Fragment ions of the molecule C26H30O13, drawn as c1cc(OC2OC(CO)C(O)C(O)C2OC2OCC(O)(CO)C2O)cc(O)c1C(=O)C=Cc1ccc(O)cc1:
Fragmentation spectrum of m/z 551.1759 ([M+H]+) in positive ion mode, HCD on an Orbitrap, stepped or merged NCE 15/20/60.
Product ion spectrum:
minor [≤ 5 %] at m/z 69.033 85.028 115.039 119.049 155.033 211.075 239.070.
intermediate [5–30 %] at m/z 133.049 147.044 419.133.
dominant [> 30 %] at m/z 137.023 257.081.
